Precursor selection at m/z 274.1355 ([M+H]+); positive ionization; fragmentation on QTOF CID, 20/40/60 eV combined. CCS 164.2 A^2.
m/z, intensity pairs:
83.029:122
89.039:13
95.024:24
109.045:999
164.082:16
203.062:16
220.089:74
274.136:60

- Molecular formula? C15H16FN3O
- Resolved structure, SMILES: O=C(c1cc[nH]n1)N(Cc1ccccc1F)C1CCC1
